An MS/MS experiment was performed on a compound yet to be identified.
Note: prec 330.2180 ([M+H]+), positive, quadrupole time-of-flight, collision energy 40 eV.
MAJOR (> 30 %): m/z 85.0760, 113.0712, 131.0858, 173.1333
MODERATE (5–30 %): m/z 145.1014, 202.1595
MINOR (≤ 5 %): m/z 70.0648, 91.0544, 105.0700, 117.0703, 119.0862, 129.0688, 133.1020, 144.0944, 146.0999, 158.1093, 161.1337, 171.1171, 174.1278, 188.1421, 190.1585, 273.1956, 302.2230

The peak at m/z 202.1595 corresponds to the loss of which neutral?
C5H8N2O2
Proposed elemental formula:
C19H27N3O2
Rings/DBs:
8
Proposed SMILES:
O=C1CN(CC(=O)N2CCC(c3ccc(C)cc3)C2(C)C)CCN1
Give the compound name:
4-{2-[2,2-dimethyl-3-(4-methylphenyl)pyrrolidin-1-yl]-2-oxoethyl}piperazin-2-one
